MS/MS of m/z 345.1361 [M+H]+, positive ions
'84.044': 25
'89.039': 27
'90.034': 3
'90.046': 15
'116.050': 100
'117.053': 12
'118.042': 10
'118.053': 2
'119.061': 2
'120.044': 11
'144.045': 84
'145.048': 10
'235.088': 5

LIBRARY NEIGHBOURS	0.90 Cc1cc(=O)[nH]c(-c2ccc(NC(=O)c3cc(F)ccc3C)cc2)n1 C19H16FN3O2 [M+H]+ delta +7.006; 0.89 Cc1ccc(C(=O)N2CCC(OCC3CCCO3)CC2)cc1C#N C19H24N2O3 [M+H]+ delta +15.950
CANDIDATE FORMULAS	C12H18ClFN8O (+3.5 ppm), C20H16N4O2 (+4.4 ppm), C14H23F3O4S (+5.5 ppm), C9H22ClFN8OS (-6.3 ppm); 71 CHNOPSFCl formulas within 10 ppm
FORMULA	C20H16N4O2
FRAGMENTS	144.045 C9H6NO+; 120.044 C7H6NO+; 116.050 C8H6N+; 90.046 C7H6+; 89.039 C7H5+
RDBE	15
SMILES	Cc1cc(=O)[nH]c(-c2ccc(NC(=O)c3cccc(CC#N)c3)cc2)n1
INSTRUMENT	Bruker timsTOF Pro 2
COLLISION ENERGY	60 eV
CCS	178.7
